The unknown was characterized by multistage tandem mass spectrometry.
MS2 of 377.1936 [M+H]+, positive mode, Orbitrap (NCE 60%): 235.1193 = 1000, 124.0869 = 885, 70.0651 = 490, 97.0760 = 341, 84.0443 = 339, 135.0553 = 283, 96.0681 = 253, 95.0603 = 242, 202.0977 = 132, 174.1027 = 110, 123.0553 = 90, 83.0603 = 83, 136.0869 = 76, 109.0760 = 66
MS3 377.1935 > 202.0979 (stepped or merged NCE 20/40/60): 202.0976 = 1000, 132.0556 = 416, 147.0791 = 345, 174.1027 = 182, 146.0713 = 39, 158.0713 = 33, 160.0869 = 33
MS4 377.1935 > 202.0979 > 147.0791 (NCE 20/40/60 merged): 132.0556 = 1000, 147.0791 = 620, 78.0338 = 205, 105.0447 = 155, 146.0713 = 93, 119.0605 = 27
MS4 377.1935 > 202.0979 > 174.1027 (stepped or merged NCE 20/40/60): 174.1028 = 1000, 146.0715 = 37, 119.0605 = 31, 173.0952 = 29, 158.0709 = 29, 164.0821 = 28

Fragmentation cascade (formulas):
C17H25N6O4+ -(C6H13N3O3)-> C11H12N3O+ -(C3H3O)-> C8H9N3+
C17H25N6O4+ -(C6H13N3O3)-> C11H12N3O+ -(CO)-> C10H12N3+
Question: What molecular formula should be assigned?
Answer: C17H24N6O4
Question: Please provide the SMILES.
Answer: Cn1cncc1CC(NC(=O)C1CCC(=O)N1)C(=O)N1CCCC1C(N)=O
